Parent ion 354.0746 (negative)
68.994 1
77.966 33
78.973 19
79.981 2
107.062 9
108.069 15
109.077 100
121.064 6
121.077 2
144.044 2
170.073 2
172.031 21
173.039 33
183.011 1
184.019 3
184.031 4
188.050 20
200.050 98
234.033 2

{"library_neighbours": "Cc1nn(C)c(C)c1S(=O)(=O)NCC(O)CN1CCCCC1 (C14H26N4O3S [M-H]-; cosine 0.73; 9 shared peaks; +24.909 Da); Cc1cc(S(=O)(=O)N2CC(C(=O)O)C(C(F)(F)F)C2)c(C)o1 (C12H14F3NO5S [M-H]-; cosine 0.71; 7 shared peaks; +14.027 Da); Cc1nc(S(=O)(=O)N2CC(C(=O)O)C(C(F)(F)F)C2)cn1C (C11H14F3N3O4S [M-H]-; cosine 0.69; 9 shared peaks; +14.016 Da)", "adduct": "[M-H]-", "formula": "C12H16F3N3O4S", "fragments": "200.050 C7H10N3O2S-; 188.050 C6H10N3O2S-; 184.019 C6H6N3O2S-; 173.039 C6H9N2O2S-; 109.077 C6H9N2-; 107.062 C6H7N2-; 78.973 HNO2S-; 77.966 NO2S-", "smiles": "Cc1c(S(=O)(=O)N2CC(C(=O)O)C(C(F)(F)F)C2)c(C)nn1C", "instrument": "Bruker timsTOF Pro 2", "collision_energy": "60 eV", "ccs": "164.8"}
